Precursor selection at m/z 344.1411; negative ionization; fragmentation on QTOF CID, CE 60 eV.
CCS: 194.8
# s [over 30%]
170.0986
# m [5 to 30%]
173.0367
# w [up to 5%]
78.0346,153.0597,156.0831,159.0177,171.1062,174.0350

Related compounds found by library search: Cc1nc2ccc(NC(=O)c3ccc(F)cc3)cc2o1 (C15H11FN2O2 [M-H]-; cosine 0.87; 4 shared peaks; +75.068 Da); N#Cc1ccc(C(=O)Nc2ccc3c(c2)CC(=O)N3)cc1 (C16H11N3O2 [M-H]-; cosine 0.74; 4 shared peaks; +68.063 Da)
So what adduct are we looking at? [M-H]-
Give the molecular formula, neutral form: C21H19N3O2
Label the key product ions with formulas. 173.0367 C9H5N2O2-, 171.1062 C12H13N-, 170.0986 C12H12N-
Which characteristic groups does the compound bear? amide, benzene ring, pyridine
Canonical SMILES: Cc1nc2cc(NC(=O)c3cc(C(C)C)nc4ccccc34)ccc2o1
Library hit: N-(2-methyl-1,3-benzoxazol-5-yl)-2-(propan-2-yl)quinoline-4-carboxamide
